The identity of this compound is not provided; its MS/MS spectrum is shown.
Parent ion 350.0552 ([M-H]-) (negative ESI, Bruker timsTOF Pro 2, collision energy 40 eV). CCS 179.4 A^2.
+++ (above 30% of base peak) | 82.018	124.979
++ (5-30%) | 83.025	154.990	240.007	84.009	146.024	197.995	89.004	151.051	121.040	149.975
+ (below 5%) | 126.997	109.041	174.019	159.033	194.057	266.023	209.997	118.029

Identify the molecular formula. C15H14ClN3O5
Which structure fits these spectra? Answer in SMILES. O=C(NC1COCC1Oc1cn[nH]c1)c1cc(Cl)c2c(c1)OCO2
